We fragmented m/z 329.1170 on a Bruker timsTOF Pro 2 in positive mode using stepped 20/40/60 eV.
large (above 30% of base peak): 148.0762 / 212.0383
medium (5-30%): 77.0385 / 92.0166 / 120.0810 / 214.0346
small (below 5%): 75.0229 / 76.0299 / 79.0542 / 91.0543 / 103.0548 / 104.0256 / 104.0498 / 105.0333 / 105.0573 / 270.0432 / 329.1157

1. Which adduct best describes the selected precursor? [M+H]+
2. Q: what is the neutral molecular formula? C14H20N2O5S
3. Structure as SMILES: O=C(OCC(=O)NC(C)C)c1ccc(S(=O)(=O)N(C)C)cc1
